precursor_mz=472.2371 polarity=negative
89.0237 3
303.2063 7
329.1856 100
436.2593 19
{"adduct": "[M+Cl]-", "candidate_formulas": "C26H35N3O3 (-0.3 ppm), C20H36N7O2P (+2.0 ppm), C16H36ClF4N7 (+4.6 ppm); 29 CHNOPSFCl formulas within 5 ppm", "formula": "C26H35N3O3", "fragments": "436.2593 C26H34N3O3-; 329.1856 C19H25N2O3-; 303.2063 C18H27N2O2-", "neutral_losses": "ClH (hydrogen chloride) to 436.2593", "rdbe": "11", "class": "N-phenylureas", "groups": "carboxylic acid, aniline nitrogen, urea, benzene ring", "smiles": "CC(C)CN(CC(C)C)c1ccc(C2CC2C(=O)O)cc1NC(=O)Nc1ccc(C)cc1", "name": "IDO-IN-4", "instrument": "Orbitrap ID-X", "collision_energy": "20% (normalized)"}
